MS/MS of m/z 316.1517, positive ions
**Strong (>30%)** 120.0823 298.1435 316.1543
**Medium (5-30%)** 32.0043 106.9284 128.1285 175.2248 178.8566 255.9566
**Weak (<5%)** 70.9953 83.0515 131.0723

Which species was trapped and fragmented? [M+H]+
Formula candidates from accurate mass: C16H20F3NO2 (-0.6 ppm), C11H26NO7P (-0.8 ppm), C19H19F2NO (+3.0 ppm), C19H22FNS (-4.0 ppm), C13H24ClF2NO3 (+10.0 ppm); 35 CHNOPSFCl formulas within 10 ppm
Suggest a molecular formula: C16H20F3NO2
Report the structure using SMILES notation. O=C(Nc1ccc(CCO)cc1)C1CCCCC1C(F)(F)F
What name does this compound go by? N-[4-(2-hydroxyethyl)phenyl]-2-(trifluoromethyl)cyclohexane-1-carboxamide
Instrument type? Bruker timsTOF Pro 2
Energy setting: 20/40/60 eV combined
CCS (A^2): 162.8
